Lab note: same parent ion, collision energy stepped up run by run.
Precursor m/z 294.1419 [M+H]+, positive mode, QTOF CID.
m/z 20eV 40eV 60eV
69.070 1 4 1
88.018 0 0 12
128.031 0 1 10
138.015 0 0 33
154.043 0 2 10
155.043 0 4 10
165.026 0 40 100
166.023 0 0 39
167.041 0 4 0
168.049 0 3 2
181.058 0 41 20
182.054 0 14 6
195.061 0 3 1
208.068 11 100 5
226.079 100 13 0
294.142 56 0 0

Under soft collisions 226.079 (C10H10F2N3O+) leads; under hard collisions 165.026 (C8H3F2N2+) leads.
1. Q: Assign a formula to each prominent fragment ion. 226.079 C10H10F2N3O+; 208.068 C10H8F2N3+; 182.054 C8H6F2N3+; 165.026 C8H3F2N2+
2. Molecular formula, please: C15H17F2N3O
3. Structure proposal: C1CCC(N(CCO)c2cnc3cc(F)c(F)cc3n2)C1
4. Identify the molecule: 2-[cyclopentyl(6,7-difluoroquinoxalin-2-yl)amino]ethan-1-ol
